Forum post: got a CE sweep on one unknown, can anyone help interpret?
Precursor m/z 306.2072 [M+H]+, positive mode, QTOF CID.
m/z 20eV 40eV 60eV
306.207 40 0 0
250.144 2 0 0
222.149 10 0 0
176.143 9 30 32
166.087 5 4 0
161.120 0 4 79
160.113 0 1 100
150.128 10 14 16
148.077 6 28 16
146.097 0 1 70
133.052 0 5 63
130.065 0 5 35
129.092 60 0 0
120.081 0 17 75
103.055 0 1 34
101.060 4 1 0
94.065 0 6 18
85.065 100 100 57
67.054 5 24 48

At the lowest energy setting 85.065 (C5H9O+) is the base peak; at the highest, 160.113 (C11H14N+) is.
Which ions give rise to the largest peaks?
176.143 C12H18N+, 161.120 C11H15N+, 160.113 C11H14N+, 150.128 C10H16N+, 148.077 C9H10NO+, 146.097 C10H12N+, 133.052 C8H7NO+, 130.065 C9H8N+
Predicted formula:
C18H27NO3
Enter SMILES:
CC(OCC1CCCO1)C(=O)Nc1ccc(C(C)(C)C)cc1
